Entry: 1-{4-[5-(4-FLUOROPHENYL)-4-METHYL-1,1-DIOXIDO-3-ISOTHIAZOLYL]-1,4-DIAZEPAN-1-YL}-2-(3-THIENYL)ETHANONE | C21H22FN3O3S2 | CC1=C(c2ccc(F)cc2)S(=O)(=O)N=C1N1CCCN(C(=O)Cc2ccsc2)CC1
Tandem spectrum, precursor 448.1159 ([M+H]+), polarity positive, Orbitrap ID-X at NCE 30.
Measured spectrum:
97.010: 131, 99.091: 35, 125.005: 83, 281.076: 52, 324.118: 1000, 448.115: 23
